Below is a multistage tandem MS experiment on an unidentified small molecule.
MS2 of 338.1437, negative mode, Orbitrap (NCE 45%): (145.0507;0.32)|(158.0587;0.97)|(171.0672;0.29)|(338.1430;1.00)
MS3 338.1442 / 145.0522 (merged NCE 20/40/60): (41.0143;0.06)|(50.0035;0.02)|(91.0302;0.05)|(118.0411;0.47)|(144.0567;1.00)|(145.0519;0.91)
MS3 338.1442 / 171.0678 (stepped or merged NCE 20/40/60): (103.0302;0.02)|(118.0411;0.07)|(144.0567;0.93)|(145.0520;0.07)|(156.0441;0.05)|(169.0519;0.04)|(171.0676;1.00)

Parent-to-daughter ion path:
C18H20N5S-, minus C11H15NS gives C7H5N4-
C18H20N5S-, minus C9H13NS gives C9H7N4-
What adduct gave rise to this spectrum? [M-H]-
Provide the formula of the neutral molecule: C18H21N5S
Deduced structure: c1csc(C2CCN(CCNc3ncnc4cnccc34)CC2)c1
